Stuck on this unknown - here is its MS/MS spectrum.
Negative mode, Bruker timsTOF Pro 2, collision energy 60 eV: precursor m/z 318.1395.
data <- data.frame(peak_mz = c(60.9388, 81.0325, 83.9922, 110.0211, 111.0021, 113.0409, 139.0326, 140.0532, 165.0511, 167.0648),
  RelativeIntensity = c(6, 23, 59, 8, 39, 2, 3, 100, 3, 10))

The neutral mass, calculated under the [M-H]- assumption, is 318.1395 + 1.0073 = 319.1468 Da.
Formula: C15H21N5OS, +0.3 ppm, RDBE 8 (one of 32 candidates at 10 ppm).
The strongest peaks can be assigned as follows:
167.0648 C8H11N2S-, loss of C7H9N3O
165.0511 C8H9N2S-, loss of C7H11N3O
140.0532 C7H10NS-, loss of C8H10N4O
111.0021 C4H3N2S-, loss of C11H17N3O
110.0211 C6H6S-, loss of C9H14N5O
83.9922 C3H2NS-, loss of C12H18N4O
Spectrum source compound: CC(C)n1ccc(NC(=O)Nc2nc3c(s2)CCC3(C)C)n1, C15H21N5OS.
